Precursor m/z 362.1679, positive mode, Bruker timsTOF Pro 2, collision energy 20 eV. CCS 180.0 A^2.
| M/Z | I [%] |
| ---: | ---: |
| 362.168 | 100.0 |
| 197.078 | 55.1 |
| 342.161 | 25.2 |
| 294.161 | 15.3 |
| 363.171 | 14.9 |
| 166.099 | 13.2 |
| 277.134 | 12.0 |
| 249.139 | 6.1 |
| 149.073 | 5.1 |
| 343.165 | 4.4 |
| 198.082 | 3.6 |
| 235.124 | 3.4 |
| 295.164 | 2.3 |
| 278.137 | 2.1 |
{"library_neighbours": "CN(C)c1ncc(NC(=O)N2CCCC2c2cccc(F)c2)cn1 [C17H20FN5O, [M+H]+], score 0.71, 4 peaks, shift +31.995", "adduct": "[M+H]+", "formula": "C19H21F2N3O2", "precursor_ion": "C19H22F2N3O2+", "fragments": "342.161 C19H21FN3O2+; 197.078 C11H11F2O+", "smiles": "Cn1cc(C2CC2C(=O)NC2CCCc3cc(OC(F)F)ccc32)cn1"}
